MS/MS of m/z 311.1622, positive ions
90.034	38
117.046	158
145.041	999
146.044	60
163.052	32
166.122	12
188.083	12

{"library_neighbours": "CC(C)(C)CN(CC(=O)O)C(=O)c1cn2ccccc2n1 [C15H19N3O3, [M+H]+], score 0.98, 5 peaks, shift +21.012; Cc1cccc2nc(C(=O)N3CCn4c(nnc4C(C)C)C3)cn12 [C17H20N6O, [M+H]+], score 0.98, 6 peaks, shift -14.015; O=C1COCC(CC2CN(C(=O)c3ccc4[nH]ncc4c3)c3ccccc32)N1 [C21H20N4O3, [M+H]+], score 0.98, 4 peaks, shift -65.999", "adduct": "[M+H]+", "neutral_mass": "310.1542", "formula": "C16H18N6O", "fragments": "145.041 C8H5N2O+; 117.046 C7H5N2+", "rdbe": "11", "smiles": "CC(C)c1nnc2n1CCN(C(=O)c1cn3ccccc3n1)C2", "name": "7-{imidazo[1,2-a]pyridine-2-carbonyl}-3-(propan-2-yl)-5H,6H,7H,8H-[1,2,4]triazolo[4,3-a]pyrazine", "instrument": "Bruker timsTOF Pro 2", "collision_energy": "40 eV", "ccs": "177.2"}
